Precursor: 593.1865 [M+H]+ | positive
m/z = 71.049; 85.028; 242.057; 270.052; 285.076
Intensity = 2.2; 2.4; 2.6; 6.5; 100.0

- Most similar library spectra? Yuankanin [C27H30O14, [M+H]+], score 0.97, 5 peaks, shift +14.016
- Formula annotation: C28H32O14
- Molecule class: Phenylpropanoids and polyketides / Flavonoids
- NP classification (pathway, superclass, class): Shikimates and Phenylpropanoids > Flavonoids
- Which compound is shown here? Linarin
- Any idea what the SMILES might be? COc1ccc(-c2cc(=O)c3c(O)cc(OC4OC(COC5OC(C)C(O)C(O)C5O)C(O)C(O)C4O)cc3o2)cc1
- Instrument: Orbitrap ID-X
- Collision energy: NCE 60%
